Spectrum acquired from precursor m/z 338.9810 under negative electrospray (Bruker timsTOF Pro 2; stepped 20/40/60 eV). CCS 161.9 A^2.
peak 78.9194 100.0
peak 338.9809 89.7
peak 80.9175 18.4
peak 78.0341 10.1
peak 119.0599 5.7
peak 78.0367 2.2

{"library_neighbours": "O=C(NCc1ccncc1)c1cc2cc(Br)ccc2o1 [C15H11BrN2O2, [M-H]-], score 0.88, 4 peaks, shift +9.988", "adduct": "[M-H]-", "formula": "C13H13BrN2O2S", "fragments": "119.0599 C7H7N2-, 78.9194 Br-, 78.0341 C5H4N-", "smiles": "CC(NS(=O)(=O)c1ccccc1Br)c1ccncc1"}
